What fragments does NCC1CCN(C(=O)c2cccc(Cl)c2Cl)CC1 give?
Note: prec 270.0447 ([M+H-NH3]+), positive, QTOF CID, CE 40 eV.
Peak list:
172.9557 100 C7H3Cl2O+
144.9605 42 C6H3Cl2+
128.0028 10
